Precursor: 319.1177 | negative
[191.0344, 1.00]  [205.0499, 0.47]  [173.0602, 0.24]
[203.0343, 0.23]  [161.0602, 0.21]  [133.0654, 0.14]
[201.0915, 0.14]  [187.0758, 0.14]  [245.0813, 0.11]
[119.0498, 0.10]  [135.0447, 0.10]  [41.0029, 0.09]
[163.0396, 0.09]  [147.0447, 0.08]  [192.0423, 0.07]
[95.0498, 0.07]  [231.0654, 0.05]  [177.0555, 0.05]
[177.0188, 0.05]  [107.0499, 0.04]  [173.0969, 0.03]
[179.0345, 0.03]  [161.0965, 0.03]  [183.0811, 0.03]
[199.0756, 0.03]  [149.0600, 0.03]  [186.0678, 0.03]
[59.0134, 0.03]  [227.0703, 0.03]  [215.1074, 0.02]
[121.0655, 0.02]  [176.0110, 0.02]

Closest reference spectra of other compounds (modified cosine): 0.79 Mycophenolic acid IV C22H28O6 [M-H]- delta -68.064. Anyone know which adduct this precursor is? [M-H]-. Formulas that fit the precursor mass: C16H15F3N4 (+0.3 ppm), C12H20F4O5 (+0.9 ppm), C7H22Cl2N8O2 (+2.2 ppm), C17H20O6 (-3.2 ppm), C8H22F2N6OS2 (-4.6 ppm); 24 CHNOPSFCl formulas within 5 ppm. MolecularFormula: C17H20O6. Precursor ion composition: C17H19O6-. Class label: Isobenzofuranones. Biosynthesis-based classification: Polyketides / Cyclic polyketides. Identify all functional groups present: carboxylic acid, lactone, phenol, methoxy, benzene ring. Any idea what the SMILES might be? COc1c(C)c2c(c(O)c1CC=C(C)CCC(=O)O)C(=O)OC2. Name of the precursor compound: mycophenolic acid. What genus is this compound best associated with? Penicillium. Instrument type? Orbitrap ID-X. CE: NCE 60%.
